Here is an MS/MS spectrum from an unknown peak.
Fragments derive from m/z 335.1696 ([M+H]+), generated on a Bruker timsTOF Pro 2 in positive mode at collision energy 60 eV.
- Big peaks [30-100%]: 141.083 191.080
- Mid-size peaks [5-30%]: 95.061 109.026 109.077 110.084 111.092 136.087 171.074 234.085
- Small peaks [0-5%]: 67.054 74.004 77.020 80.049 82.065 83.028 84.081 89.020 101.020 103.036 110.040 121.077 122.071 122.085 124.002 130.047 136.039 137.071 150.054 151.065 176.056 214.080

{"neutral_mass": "334.1617", "precursor_ion": "C14H22F3N4O2+", "fragments": "234.085 C9H11F3N3O+, 191.080 C8H10F3N2+, 111.092 C6H11N2+, 110.084 C6H10N2+, 109.077 C6H9N2+", "formula": "C14H21F3N4O2", "rdbe": "5", "groups": "alcohol; urea; pyrazole; trifluoromethyl", "smiles": "Cc1nn(C)c(C)c1C(NC(=O)NCC1(CO)CC1)C(F)(F)F"}
